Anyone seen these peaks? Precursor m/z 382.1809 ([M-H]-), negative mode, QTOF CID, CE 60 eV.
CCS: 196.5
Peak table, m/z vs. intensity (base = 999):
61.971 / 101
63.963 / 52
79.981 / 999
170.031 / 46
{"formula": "C18H29N3O4S", "smiles": "Cc1ccc(S(N)(=O)=O)cc1C(=O)NCC(CC(C)C)N1CCOCC1"}
